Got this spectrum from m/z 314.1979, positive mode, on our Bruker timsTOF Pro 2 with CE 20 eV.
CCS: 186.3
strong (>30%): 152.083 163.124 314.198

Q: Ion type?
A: [M+H]+
Q: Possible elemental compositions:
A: C9H25ClFN9 (+0.2 ppm), C17H23N5O (+1.2 ppm), C12H29FN3O3P (-7.8 ppm), C14H27N5OS (-9.6 ppm); 18 CHNOPSFCl formulas within 10 ppm
Q: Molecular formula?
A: C17H23N5O
Q: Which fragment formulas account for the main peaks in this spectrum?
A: 163.124 C10H15N2+; 152.083 C7H10N3O+
Q: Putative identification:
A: N-(3-ethyl-1-methyl-1H-pyrazol-5-yl)-4-(pyridin-4-yl)piperidine-1-carboxamide
Q: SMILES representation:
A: CCc1cc(NC(=O)N2CCC(c3ccncc3)CC2)n(C)n1
